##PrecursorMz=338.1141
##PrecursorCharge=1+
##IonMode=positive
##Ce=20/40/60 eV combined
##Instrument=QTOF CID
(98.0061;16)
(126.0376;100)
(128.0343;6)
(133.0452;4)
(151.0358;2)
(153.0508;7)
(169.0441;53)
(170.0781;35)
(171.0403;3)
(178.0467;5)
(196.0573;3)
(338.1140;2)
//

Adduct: [M+H]+
Formula: C16H17F2N3OS
Smiles: N1(C(=O)NC(CC)c2nccs2)CCc2c(F)ccc(F)c2C1
Name: 5,8-difluoro-N-[1-(1,3-thiazol-2-yl)propyl]-1,2,3,4-tetrahydroisoquinoline-2-carboxamide
